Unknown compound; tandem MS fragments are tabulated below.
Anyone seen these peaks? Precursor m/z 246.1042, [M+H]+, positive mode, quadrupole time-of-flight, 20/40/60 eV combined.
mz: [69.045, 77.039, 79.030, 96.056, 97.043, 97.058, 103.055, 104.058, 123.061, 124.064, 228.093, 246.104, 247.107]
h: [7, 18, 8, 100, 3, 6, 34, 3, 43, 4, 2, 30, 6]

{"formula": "C13H12FN3O", "smiles": "CC(C(=O)Nc1cnccn1)c1cccc(F)c1"}
